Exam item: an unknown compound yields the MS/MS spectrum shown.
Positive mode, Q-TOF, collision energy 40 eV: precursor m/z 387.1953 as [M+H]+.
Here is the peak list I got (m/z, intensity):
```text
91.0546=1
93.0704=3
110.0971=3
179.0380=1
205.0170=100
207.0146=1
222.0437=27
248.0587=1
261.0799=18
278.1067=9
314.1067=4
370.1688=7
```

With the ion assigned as [M+H]+, the free molecule has mass 387.1953 - 1.0073 = 386.1880.
86 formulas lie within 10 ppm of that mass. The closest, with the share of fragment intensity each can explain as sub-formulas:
C14H26F4N6S +1.2 ppm, 94%
C18H30N2O5S +1.2 ppm, 95%
C21H27ClN4O +1.8 ppm, 98%
C16H32F2N2O2S2 +1.8 ppm, 95%
C20H27N4O2P +2.2 ppm, 98%
The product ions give C21H27ClN4O and C20H27N4O2P the same support; formula: C21H27ClN4O (+1.8 ppm, RDBE 10).
Product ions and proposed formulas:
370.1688 C21H25ClN3O+, loss of ammonia (H3N)
278.1067 C14H17ClN3O+, loss of C7H11N
261.0799 C14H14ClN2O+, loss of C7H14N2
222.0437 C10H9ClN3O+, loss of C11H19N
205.0170 C10H6ClN2O+, loss of C11H22N2
Substructures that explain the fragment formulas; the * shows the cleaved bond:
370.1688 *C1CCC(*)CC(NC(=O)c2cn(C(C)(C)C)nc2-c2ccccc2Cl)C1
278.1067 *NC(=O)c1cn(C(C)(C)C)nc1-c1ccccc1Cl
261.0799 *C(=O)c1cn(C(C)(C)C)nc1-c1ccccc1Cl
222.0437 *NC(=O)c1cn(*)nc1-c1ccccc1Cl
Structure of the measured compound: N-{8-azabicyclo[3.2.1]octan-3-yl}-1-tert-butyl-3-(2-chlorophenyl)-1H-pyrazole-4-carboxamide, C21H27ClN4O, CC(C)(C)n1cc(C(=O)NC2CC3CCC(C2)N3)c(-c2ccccc2Cl)n1.
